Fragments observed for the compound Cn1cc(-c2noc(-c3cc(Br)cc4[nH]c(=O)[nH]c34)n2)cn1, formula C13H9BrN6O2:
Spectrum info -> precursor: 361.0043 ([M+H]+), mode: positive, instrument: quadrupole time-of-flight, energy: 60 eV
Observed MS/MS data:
| m/z | rel. int. | ion |
|---|---|---|
| 103.030 | 12 | C6H3N2+ |
| 108.044 | 6 |  |
| 108.056 | 12 |  |
| 123.067 | 9 | C5H7N4+ |
| 155.945 | 6 |  |
| 182.956 | 100 | C6H4BrN2+ |
| 210.951 | 14 | C7H4BrN2O+ |
| 238.946 | 8 |  |
Collision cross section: 185.6
